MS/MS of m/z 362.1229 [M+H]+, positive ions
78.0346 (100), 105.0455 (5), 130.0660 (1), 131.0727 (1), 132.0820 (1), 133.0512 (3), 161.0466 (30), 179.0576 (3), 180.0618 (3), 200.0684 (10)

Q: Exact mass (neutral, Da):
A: 361.1150
Q: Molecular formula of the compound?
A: C17H14F3N5O
Q: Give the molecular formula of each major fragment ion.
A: 200.0684 C10H9F3N+; 161.0466 C7H5N4O+; 133.0512 C6H5N4+
Q: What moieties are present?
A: amide; benzene ring; pyridine; trifluoromethyl
Q: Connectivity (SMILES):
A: Cn1nnc2c(C(=O)N3CCCc4c3cccc4C(F)(F)F)ccnc21
Q: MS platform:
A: Bruker timsTOF Pro 2
Q: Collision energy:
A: 60 eV
Q: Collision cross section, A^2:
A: 177.4
